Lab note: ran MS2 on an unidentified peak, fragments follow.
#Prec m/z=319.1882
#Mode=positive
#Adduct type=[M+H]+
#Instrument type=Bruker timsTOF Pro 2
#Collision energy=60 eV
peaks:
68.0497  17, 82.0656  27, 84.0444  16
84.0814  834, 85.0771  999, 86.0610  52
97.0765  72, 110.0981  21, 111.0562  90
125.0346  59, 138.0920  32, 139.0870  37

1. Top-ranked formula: C15H22N6O2
2. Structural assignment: CCCc1noc(CCC(=O)N2CCCC(n3cncn3)C2)n1
